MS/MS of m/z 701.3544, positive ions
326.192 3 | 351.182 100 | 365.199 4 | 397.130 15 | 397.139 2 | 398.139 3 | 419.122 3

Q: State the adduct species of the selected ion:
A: [2M+H]+
Q: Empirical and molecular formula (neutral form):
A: C20H22N4O2
Q: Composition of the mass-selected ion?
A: C40H45N8O4+
Q: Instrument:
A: Bruker timsTOF Pro 2
Q: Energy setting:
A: 20 eV
Q: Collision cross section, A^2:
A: 261.0
